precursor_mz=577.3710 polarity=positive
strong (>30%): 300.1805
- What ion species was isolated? [2M+Na]+
- Which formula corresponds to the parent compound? C14H23N5O
- Main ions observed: 300.1805 C14H23N5NaO+
- Instrument: Bruker timsTOF Pro 2
- Which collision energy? 20 eV
- CCS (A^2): 241.7
